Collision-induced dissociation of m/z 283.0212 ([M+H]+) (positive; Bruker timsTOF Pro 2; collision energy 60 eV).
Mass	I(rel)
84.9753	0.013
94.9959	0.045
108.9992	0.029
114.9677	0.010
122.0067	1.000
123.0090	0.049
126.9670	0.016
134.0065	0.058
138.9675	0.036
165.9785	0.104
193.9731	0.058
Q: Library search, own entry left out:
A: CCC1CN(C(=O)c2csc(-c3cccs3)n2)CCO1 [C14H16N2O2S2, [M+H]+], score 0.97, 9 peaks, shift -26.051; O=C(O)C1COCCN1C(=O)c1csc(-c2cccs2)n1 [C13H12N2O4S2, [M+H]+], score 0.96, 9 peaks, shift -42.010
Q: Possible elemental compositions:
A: C10H10Cl2F2N2O (+0.4 ppm), C11H10N2O3S2 (+2.3 ppm), C7H14F3O2PS2 (+5.1 ppm); 61 CHNOPSFCl formulas within 10 ppm
Q: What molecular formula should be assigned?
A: C11H10N2O3S2
Q: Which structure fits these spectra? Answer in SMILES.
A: COC(=O)CNC(=O)c1csc(-c2cccs2)n1
